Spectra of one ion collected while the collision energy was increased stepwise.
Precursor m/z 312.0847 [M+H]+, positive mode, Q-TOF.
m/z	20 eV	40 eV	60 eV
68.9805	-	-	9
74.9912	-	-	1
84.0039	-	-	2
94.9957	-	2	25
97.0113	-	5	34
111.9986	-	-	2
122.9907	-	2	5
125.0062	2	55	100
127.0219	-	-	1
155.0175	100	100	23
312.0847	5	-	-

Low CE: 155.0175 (C7H7O2S+) most intense. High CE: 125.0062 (C6H5OS+) most intense.
Fragments: 155.0175 C7H7O2S+, 125.0062 C6H5OS+, 97.0113 C5H5S+, 94.9957 C5H3S+
Formula: C13H17N3O2S2
Smiles: C(C)(C)(C)c1nnc(SCc2cc(C(=O)OC)cs2)[nH]1
